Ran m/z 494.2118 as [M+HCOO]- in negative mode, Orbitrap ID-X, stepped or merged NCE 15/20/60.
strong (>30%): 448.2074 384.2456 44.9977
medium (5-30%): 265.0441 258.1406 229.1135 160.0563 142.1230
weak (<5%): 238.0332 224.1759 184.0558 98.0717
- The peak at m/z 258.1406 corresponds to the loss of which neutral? C9H16O5S
- Which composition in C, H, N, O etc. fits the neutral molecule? C23H32FN3O3S
- Structure, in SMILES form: N1=C(N2CCCN(C(=O)C(CCC)CCC)CC2)C(C)=C(c2ccc(F)cc2)S1(=O)=O
- Name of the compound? 1-{4-[5-(4-FLUOROPHENYL)-4-METHYL-1,1-DIOXIDO-3-ISOTHIAZOLYL]-1,4-DIAZEPAN-1-YL}-2-PROPYL-1-PENTANONE
